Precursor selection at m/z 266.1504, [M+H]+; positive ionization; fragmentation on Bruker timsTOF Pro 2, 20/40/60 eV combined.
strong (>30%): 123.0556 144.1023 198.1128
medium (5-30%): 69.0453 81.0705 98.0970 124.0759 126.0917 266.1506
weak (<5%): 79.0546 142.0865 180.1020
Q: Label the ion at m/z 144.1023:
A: C7H14NO2+
Q: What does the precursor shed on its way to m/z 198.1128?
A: C3H4N2
Q: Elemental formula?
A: C13H19N3O3
Q: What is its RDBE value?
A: 6
Q: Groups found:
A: carboxylic acid, amide, piperidine, pyrazole
Q: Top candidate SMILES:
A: C1CN(C(=O)CCn2cccn2)C(C)CC1C(=O)O
